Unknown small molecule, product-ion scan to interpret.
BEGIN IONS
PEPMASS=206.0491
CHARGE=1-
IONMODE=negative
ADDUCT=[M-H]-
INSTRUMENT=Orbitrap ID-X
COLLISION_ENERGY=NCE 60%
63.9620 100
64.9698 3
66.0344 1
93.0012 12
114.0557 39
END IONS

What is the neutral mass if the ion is [M-H]-? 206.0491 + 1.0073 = 207.0564 Da.
5 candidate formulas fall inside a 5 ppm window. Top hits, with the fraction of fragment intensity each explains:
C10H10ClN3 +0.2 ppm, 1%
C7H13NO4S -0.7 ppm, 100%
C5H7F2N5O2 -2.0 ppm, 1%
C6H11FN3O2P -4.4 ppm, 26%
Under C7H13NO4S, m/z 63.9620 reads as O2S-; under C6H11FN3O2P it has no valid formula.
Formula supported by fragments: C7H13NO4S, -0.7 ppm, RDBE 2.
Product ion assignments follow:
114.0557 C5H8NO2-, loss of C2H4O2S
93.0012 C2H5O2S-, loss of C5H7NO2
63.9620 O2S-, loss of C7H12NO2
Fragments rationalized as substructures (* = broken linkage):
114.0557 *N1CCCC1C(=O)O
93.0012 *S(=O)(=O)CC
On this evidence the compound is N-(ethylsulfonyl)-DL-proline (C7H13NO4S), SMILES CCS(=O)(=O)N1CCCC1C(=O)O.
